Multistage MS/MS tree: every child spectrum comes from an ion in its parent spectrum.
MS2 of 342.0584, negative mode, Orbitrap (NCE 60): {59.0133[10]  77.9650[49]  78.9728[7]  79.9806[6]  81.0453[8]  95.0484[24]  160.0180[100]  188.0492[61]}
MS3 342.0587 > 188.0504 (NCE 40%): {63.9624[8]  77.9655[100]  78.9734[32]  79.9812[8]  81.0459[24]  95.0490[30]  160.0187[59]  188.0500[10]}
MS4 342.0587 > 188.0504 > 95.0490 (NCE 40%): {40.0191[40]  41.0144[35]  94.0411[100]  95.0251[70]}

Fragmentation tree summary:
C13H16N3O4S2- -(C7H6O2S)-> C6H10N3O2S-
1. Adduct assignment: [M-H]-
2. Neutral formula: C13H17N3O4S2
3. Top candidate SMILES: CCn1cc(S(=O)(=O)NC(CC(=O)O)c2ccsc2)nc1C
